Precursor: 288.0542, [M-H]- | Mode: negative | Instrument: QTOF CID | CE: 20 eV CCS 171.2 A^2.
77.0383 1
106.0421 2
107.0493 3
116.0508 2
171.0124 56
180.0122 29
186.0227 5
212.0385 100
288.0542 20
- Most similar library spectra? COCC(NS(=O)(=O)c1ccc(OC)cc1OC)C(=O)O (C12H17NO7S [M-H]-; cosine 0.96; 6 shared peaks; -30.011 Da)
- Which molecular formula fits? C11H15NO6S
- Identify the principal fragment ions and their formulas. 212.0385 C9H10NO3S-, 186.0227 C7H8NO3S-, 180.0122 C8H6NO2S-, 171.0124 C7H7O3S-, 107.0493 C7H7O-
- Report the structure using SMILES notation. c1(OC)ccccc1S(=O)(=O)NC(COC)C(=O)O
- Name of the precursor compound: 3-methoxy-2-(2-methoxybenzenesulfonamido)propanoic acid
